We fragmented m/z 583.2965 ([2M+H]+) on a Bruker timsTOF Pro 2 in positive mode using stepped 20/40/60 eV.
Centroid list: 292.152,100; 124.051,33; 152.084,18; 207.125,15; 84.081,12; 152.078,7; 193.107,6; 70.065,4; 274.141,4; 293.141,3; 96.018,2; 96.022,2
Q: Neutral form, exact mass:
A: 291.1444
Q: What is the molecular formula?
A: C12H17N7O2
Q: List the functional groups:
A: amide, piperidine
Q: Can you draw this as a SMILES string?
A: CCn1ncc(C(=O)N2CCCCC2c2nc(=O)[nH][nH]2)n1
